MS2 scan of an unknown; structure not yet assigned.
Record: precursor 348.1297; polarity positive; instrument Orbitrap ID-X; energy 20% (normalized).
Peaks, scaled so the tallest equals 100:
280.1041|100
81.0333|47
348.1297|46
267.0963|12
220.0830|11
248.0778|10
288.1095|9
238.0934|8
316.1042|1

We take [M+H]+, so the intact neutral weighs 348.1297 - 1.0073 = 347.1224 Da.
With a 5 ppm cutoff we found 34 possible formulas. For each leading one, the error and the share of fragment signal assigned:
C15H25NO4S2 -0.2 ppm, 100%
C11H21F3N3O4P +0.7 ppm, 100%
C15H17N5O5 -1.6 ppm, 100%
Fragment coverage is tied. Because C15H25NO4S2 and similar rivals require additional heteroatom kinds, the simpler C15H17N5O5 is chosen (-1.6 ppm; RDBE 10).
Taking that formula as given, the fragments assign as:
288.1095 C13H14N5O3+, loss of C2H4O2
280.1041 C11H14N5O4+, loss of C4H4O
248.0778 C10H10N5O3+, loss of C5H8O2
220.0830 C9H10N5O2+, loss of C6H8O3
81.0333 C5H5O+, loss of C10H13N5O4
The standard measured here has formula C15H17N5O5 and structure c1(=O)c2c(nc(NCc3ccco3)n2CC(=O)OC)n(C)c(=O)n1C.
